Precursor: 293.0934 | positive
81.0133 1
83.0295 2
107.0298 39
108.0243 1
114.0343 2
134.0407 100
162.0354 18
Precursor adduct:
[M+H]+
What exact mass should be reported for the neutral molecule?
292.0859
Which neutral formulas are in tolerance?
C14H13FN2O4 (+0.6 ppm), C12H13ClN6O (+7.5 ppm), C10H9FN8O2 (+9.8 ppm); 48 CHNOPSFCl formulas within 10 ppm
Anyone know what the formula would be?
C14H13FN2O4
Annotated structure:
Cc1oc(-c2ccccc2F)nc1C(=O)N(C)CC(=O)O
Instrument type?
Bruker timsTOF Pro 2
Collision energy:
60 eV
Collision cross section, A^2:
160.1
